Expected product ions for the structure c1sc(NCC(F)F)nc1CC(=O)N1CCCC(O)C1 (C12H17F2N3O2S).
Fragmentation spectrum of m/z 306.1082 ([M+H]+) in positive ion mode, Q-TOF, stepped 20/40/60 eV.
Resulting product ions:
minor | 70.996, 92.031, 127.033 [C5H7N2S+], 128.071 [C6H10NO2+], 150.019, 205.025 [C7H7F2N2OS+], 223.035
intermediate | 102.092 [C5H12NO+], 133.058
dominant | 84.081 [C5H10N+], 177.030 [C6H7F2N2S+], 306.109 [C12H18F2N3O2S+]
CCS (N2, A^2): 168.9
